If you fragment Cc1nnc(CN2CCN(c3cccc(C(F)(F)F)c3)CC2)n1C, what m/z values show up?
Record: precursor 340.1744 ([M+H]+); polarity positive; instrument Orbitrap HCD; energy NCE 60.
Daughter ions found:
243.1104 18
228.0868 22
200.0678 71
172.0366 32
125.0705 3
98.0708 7
70.0648 100
42.0337 9
